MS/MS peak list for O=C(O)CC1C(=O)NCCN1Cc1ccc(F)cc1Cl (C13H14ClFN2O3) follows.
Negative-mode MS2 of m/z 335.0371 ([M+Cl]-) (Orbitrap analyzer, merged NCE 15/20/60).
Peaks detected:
30-100%	299.0591 [C13H13ClFN2O3-] 111.0559 [C5H7N2O-]
5-30%	155.0451 [C6H7N2O3-]
